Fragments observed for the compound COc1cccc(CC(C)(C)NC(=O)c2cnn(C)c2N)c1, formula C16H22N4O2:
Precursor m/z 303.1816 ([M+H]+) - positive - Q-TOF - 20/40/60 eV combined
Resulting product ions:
81.0447=4 [C4H5N2+] 82.0288=5 [C4H4NO+] 91.0543=6 [C7H7+] 97.0398=4 98.0715=28 [C4H8N3+] 121.0652=18 [C8H9O+] 123.0670=5 [C5H7N4+] 124.0511=100 [C5H6N3O+] 141.0778=45 [C5H9N4O+] 163.1126=4 [C11H15O+] 303.1819=56 [C16H23N4O2+]
CCS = 175.9
